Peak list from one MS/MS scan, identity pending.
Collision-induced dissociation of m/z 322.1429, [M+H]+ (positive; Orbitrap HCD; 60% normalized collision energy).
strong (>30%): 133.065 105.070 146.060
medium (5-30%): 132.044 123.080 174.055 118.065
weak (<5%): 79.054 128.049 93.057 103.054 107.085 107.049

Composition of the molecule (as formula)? C20H19NO3. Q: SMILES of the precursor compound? Cc1ccc(C(=O)CC(C(=O)O)c2c[nH]c3ccccc23)c(C)c1. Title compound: Auxinole.
